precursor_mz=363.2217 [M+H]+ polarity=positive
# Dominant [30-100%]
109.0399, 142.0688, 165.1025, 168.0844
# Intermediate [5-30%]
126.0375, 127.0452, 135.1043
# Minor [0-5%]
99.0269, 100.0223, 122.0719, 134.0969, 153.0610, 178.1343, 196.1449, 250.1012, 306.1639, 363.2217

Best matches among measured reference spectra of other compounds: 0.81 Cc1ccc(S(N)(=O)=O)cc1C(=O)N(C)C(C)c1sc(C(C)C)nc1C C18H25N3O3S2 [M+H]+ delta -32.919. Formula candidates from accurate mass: C19H30N4OS (+1.1 ppm), C17H35N2O2PS (-3.5 ppm), C18H35ClN2OS (-4.0 ppm), C10H29F2N8O2P (+6.9 ppm); 34 CHNOPSFCl formulas within 10 ppm. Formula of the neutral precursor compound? C19H30N4OS. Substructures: amide; pyrazole; thiazole. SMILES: CCC(C)n1nc(C(=O)N(C)C(C)c2sc(C(C)C)nc2C)cc1C. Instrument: Bruker timsTOF Pro 2. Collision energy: 40 eV. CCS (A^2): 197.4.
